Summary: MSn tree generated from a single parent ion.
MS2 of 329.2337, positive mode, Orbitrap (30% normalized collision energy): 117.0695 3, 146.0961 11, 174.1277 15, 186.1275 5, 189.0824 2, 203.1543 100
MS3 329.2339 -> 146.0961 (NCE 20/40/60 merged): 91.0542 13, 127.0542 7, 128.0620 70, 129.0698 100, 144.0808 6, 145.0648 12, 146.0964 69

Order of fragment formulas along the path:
C19H29N4O+ -(C9H17N3O)-> C10H12N+
So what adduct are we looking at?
[M+H]+
What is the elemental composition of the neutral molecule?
C19H28N4O
Inferred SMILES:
CC(c1nc(C(C)(C)C)no1)N1CC(CN)C(c2ccccc2)C1
